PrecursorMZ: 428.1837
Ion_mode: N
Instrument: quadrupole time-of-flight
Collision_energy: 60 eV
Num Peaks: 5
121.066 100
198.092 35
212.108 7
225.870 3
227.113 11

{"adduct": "[M+HCOO]-", "formula": "C21H25N3O4", "fragments": "212.108 C14H14NO-; 198.092 C13H12NO-; 121.066 C8H9O-", "smiles": "N(Cc1ccnc(Oc2cccc(C)c2C)c1)C(=O)N1CC2COCC(C1)O2"}
